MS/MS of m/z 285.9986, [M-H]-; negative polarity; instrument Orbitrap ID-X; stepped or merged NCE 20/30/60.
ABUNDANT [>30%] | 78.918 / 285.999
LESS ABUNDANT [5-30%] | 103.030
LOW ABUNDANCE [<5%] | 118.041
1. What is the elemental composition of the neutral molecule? C13H10BrN3
2. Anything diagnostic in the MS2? 78.918 = bromide
3. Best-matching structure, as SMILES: N#Cc1ccc(NCc2cccc(Br)c2)cn1
4. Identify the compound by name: 5-[(3-Bromophenyl)methylamino]pyridine-2-carbonitrile
